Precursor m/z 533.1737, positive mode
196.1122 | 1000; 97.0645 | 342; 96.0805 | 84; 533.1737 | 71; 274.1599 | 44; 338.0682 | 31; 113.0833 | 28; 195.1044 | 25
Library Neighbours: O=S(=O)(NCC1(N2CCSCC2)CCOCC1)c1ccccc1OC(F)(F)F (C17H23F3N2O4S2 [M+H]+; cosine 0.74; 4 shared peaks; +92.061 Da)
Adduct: [M+H]+
Formula: C27H27F3N2O4S
Precursor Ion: C27H28F3N2O4S+
Fragments: 338.0682 C13H15F3NO4S+, 196.1122 C14H14N+, 97.0645 C6H9O+, 96.0805 C6H10N+
Groups: alcohol; aniline nitrogen; sulfonamide; benzene ring; trifluoromethyl
Smiles: C1(NS(=O)(=O)c2ccc(OC(F)(F)F)cc2)CCCC(N2c3ccccc3CCc3ccccc32)C1O
Name: SMAP-2
Instrument: Orbitrap ID-X
Collision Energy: NCE 20
